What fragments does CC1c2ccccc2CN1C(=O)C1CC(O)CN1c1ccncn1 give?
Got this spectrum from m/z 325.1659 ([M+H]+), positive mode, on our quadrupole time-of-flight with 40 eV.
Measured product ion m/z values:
n                 mz                RelativeIntensity Ion
1                 94.0532           0.04              C5H6N2+
2                 117.0696          0.04              C9H9+
3                 120.0562          0.31              C6H6N3+
4                 121.0640          1.00
5                 132.0815          0.10              C9H10N+
6                 134.0719          0.08              C7H8N3+
7                 138.0670          0.13              C6H8N3O+
8                 146.0720          0.05              C8H8N3+
9                 164.0828          0.22              C8H10N3O+
10                165.0905          0.72
11                192.0777          0.07              C9H10N3O2+
12                194.0935          0.06              C9H12N3O2+
13                325.1670          0.94              C18H21N4O2+
CCS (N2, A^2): 180.2
